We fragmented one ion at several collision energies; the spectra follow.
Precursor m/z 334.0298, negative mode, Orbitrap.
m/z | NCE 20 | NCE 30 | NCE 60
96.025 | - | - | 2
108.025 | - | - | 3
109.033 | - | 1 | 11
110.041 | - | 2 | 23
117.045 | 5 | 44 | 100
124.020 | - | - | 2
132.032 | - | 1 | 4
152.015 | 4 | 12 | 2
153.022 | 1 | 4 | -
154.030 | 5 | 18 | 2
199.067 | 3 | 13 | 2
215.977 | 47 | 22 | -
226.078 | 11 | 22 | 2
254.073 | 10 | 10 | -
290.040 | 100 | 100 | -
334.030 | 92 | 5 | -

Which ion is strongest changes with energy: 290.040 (C13H9FN3O2S-) at the low end, 117.045 (C7H5N2-) at the high end.
Give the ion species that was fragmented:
[M-H]-
Which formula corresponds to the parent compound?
C14H10FN3O4S
Proposed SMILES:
O=C(O)c1cc(F)ccc1NS(=O)(=O)c1c[nH]c2ncccc12
